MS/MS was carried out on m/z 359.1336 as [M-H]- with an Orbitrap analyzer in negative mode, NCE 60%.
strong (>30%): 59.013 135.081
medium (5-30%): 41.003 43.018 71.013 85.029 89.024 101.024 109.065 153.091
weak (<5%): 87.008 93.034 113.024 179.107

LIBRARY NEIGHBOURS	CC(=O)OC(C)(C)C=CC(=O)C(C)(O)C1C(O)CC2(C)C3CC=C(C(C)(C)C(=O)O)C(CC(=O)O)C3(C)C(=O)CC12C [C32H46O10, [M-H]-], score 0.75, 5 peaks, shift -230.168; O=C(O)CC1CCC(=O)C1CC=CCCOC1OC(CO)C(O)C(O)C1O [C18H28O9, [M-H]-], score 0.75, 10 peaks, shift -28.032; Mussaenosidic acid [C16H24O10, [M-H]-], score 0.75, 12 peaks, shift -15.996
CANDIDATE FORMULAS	C13H21F5N4S (+0.5 ppm), C13H16N10O3 (+0.5 ppm), C18H21FN4OS (-3.1 ppm), C16H24O9 (-3.2 ppm), C10H23ClF2N8S (-3.9 ppm); 44 CHNOPSFCl formulas within 5 ppm
FORMULA	C16H24O9
PRECURSOR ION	C16H23O9-
DIAGNOSTIC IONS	113.024 = hexuronic-acid or hexose ring fragment; 59.013 = acetate or sugar cross-ring ion
RDBE	5
NAME	8-Epideoxyloganic acid
SMILES	CC1CCC2C(C(=O)O)=COC(OC3OC(CO)C(O)C(O)C3O)C12
